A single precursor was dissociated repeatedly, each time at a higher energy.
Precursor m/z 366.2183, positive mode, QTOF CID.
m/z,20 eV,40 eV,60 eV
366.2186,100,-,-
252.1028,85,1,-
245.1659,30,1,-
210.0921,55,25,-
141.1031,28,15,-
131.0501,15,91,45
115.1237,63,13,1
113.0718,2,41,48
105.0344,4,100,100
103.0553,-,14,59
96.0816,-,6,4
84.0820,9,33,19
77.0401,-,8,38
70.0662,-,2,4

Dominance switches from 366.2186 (C22H28N3O2+) to 105.0344 (C7H5O+) across the collision energy range.
Adduct:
[M+H]+
Candidate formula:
C22H27N3O2
Write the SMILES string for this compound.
CNC1CCN(C(=O)CC(NC(=O)c2ccccc2)c2ccccc2)CC1
